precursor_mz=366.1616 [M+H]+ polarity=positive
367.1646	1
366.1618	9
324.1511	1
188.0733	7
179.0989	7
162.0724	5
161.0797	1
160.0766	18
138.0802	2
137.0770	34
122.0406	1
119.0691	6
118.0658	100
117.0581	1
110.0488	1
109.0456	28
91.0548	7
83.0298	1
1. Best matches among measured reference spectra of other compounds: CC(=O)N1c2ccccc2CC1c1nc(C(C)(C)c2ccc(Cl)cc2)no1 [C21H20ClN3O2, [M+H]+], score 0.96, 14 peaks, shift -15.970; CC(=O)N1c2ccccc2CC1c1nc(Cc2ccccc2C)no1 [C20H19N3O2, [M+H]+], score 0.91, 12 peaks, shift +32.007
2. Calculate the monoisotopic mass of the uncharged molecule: 365.1540
3. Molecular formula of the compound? C21H20FN3O2
4. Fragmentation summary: 179.0989 C10H12FN2+, 137.0770 C9H10F+, 109.0456 C7H6F+
5. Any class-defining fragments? 109.0456 = fluorobenzyl
6. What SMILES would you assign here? CC(=O)N1c2ccccc2CC1c1nc(C(C)(C)c2cccc(F)c2)no1
7. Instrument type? Bruker timsTOF Pro 2
8. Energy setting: stepped 20/40/60 eV
9. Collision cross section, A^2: 182.9
